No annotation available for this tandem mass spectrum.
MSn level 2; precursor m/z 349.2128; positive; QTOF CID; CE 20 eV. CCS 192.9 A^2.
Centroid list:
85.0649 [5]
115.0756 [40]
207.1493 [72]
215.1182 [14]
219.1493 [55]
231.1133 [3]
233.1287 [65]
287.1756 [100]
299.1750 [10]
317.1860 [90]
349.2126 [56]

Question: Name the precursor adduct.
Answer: [M+H]+
Question: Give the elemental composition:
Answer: C19H28N2O4
Question: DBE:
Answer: 7
Question: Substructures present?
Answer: amide, methoxy, benzene ring
Question: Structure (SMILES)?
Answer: c1cc(NC(=O)C(C)(C)C)cc(NC(=O)C2(OC)CCOCC2)c1C
Question: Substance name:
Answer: N-[5-(2,2-dimethylpropanamido)-2-methylphenyl]-4-methoxyoxane-4-carboxamide
